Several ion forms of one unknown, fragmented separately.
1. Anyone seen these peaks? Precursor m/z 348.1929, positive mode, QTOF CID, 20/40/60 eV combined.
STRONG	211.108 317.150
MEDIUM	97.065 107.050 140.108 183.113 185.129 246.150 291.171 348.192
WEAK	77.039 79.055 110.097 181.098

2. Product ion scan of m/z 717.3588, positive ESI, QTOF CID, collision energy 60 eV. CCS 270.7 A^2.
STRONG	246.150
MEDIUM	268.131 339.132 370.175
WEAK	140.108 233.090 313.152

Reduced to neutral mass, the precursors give 347.1856 from 348.1929 as [M+H]+, 347.1848 from 717.3588 as [2M+Na]+.
{"formula": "C18H25N3O4", "fragments": "from the [2M+Na]+ precursor, 370.175 C18H25N3NaO4+; 339.132 C17H20N2NaO4+; 268.131 C15H19NNaO2+; 246.150 C15H20NO2+; 233.090 C10H14N2NaO3+", "smiles": "CNC(=O)NC(=O)C(C)N1Cc2ccccc2OC2(CCOCC2)C1", "name": "1-(2-{4,5-dihydro-3H-spiro[1,4-benzoxazepine-2,4'-oxan]-4-yl}propanoyl)-3-methylurea"}
